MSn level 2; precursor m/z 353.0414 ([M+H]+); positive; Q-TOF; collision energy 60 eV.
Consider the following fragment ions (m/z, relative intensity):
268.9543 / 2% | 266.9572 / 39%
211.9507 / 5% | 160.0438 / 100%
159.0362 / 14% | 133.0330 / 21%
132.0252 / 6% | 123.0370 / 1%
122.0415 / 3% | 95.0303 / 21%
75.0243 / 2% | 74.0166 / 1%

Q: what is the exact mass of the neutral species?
352.0335
Parent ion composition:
C14H15BrFN4O+
Product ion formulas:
266.9572 C10H5BrFN2O+, 160.0438 C9H5FN2+, 95.0303 C6H4F+
Give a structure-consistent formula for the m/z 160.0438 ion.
C9H5FN2+
Which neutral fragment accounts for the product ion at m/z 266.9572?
C4H10N2
What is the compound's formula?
C14H14BrFN4O
In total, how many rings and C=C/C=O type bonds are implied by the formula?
9
Substructure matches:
amide, primary amine, benzene ring, pyrrolidine, pyrazole, aryl fluoride, aryl bromide
Deduced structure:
NC1CCN(C(=O)c2nn(-c3ccc(F)cc3)cc2Br)C1
